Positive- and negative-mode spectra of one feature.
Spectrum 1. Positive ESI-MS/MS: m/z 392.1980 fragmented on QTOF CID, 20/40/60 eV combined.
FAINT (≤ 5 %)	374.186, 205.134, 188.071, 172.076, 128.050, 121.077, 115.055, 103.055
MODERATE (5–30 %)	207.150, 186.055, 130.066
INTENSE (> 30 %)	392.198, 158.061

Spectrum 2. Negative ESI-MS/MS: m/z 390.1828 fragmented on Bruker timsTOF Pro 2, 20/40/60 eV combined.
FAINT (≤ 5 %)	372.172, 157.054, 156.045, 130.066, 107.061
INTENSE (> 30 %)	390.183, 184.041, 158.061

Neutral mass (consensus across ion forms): 391.1907 from 392.1980 as [M+H]+; 391.1901 from 390.1828 as [M-H]-
Q: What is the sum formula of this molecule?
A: C23H25N3O3
Q: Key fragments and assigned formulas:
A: from the [M-H]- precursor, 184.041 C11H6NO2-; 158.061 C10H8NO-; 130.066 C9H8N-
Q: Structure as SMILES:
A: O=C(Cc1cc2ccccc2[nH]c1=O)Nc1ccccc1N1CCC(CO)CC1
Q: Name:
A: N-{2-[4-(hydroxymethyl)piperidin-1-yl]phenyl}-2-(2-oxo-1,2-dihydroquinolin-3-yl)acetamide
